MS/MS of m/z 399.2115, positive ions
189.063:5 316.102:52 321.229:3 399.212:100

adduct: [M+H]+
neutral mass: 398.2042
candidate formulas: C18H25F3N6O (+0.1 ppm), C15H32ClFN6OS (+2.9 ppm), C15H26N8O5 (+4.0 ppm), C12H30N8O5S (-4.4 ppm); 40 CHNOPSFCl formulas within 5 ppm
formula: C18H25F3N6O
fragments: 189.063 C8H8F3N2+
smiles: CCCN(CCC)C(=O)c1cc2n(n1)C(C(F)(F)F)CC(c1cnn(C)c1)N2
instrument: Orbitrap ID-X
collision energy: NCE 20%
